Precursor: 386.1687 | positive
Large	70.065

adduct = [M+H]+
formula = C18H22F3N3O3
groups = amide; urea; benzene ring; pyrrolidine; trifluoromethyl
smiles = O=C(NC1CC1)C1CCCN1C(=O)NCCc1ccc(OC(F)(F)F)cc1
instrument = Orbitrap ID-X
collision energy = NCE 60%
